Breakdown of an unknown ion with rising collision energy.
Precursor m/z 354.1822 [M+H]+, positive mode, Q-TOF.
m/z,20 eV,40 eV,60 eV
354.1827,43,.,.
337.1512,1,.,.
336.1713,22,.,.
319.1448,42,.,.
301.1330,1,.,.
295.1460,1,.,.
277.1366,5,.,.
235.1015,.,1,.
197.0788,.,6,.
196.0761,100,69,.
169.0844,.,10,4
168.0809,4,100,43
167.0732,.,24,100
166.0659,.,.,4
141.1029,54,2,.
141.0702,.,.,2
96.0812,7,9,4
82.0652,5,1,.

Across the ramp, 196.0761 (C13H10NO+) is the base peak at the low end and 167.0732 (C12H9N+) at the high end.
1. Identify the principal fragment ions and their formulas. 336.1713 C20H22N3O2+, 319.1448 C20H19N2O2+, 196.0761 C13H10NO+, 168.0809 C12H10N+, 167.0732 C12H9N+, 141.1029 C7H13N2O+
2. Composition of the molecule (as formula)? C20H23N3O3
3. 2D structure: NC(=O)CC1(O)CCCN(C(=O)c2cccc(Nc3ccccc3)c2)C1
